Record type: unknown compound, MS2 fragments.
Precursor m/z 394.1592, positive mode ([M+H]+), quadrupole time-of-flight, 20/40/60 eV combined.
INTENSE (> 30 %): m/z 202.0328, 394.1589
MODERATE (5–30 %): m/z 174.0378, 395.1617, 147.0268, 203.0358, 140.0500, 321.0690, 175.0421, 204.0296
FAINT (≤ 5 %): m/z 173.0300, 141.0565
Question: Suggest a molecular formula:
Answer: C22H23N3O2S
Question: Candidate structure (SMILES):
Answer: CCN(CC)C(=O)c1ccc(NC(=O)c2ccc(-c3cccs3)nc2C)cc1
